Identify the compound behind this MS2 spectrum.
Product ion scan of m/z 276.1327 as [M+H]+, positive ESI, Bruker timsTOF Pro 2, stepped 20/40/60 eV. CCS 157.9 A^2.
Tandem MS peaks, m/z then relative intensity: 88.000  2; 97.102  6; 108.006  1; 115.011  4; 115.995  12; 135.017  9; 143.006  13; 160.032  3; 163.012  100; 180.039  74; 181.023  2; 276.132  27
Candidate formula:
C12H16F3N3O
Structure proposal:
CC1(C)CCC(NC(=O)c2nc[nH]c2C(F)(F)F)C1
Molecule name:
N-(3,3-dimethylcyclopentyl)-5-(trifluoromethyl)-1H-imidazole-4-carboxamide
